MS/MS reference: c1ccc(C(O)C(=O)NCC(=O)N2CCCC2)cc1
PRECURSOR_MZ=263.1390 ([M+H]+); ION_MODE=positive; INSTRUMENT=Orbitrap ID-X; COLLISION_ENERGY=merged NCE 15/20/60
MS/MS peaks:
72.0807 51 C4H10N+
84.0810 14 C5H10N+
91.0545 100 C7H7+
118.0656 32 C8H8N+
129.1021 26 C6H13N2O+
217.1337 84 C13H17N2O+
245.1287 100 C14H17N2O2+
263.1391 15 C14H19N2O3+
